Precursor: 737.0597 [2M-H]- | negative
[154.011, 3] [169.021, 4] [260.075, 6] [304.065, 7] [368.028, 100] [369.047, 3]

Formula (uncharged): C15H15NO6S2. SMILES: CS(=O)(=O)c1ccc(S(=O)(=O)NCc2ccc(C(=O)O)cc2)cc1. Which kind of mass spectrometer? Bruker timsTOF Pro 2. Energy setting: stepped 20/40/60 eV. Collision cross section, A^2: 245.2.
